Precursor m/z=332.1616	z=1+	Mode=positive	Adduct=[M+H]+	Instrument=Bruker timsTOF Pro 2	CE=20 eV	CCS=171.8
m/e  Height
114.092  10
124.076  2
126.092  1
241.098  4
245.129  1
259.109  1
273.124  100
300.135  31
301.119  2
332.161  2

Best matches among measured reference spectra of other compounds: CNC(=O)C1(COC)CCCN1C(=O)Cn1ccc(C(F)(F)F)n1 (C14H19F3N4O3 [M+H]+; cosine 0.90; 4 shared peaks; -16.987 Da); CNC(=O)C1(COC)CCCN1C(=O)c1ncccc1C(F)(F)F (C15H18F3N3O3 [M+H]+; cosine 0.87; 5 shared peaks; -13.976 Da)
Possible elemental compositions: C17H27ClFNS (+2.0 ppm), C16H26ClNO4 (-2.2 ppm), C17H21N3O4 (+3.4 ppm); 44 CHNOPSFCl formulas within 10 ppm
Which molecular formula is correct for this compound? C17H21N3O4
Canonical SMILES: CNC(=O)C1(COC)CCCN1C(=O)COc1ccccc1C#N
